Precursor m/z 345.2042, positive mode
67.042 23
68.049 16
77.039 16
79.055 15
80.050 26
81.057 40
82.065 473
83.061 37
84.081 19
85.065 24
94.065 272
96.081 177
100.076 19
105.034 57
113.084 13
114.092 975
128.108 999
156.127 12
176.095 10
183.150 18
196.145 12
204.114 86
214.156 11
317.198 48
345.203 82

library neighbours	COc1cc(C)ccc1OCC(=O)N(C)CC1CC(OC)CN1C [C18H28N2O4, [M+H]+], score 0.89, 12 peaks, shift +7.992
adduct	[M+H]+
formula	C17H24N6O2
fragments	128.108 C7H14NO+; 114.092 C6H12NO+; 82.065 C5H8N+
name	N-{[(2S,4S)-4-methoxy-1-methylpyrrolidin-2-yl]methyl}-N-methyl-2-(5-phenyl-2H-1,2,3,4-tetrazol-2-yl)acetamide
smiles	COC1CC(CN(C)C(=O)Cn2nnc(-c3ccccc3)n2)N(C)C1
instrument	Bruker timsTOF Pro 2
collision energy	20/40/60 eV combined
ccs	183.6
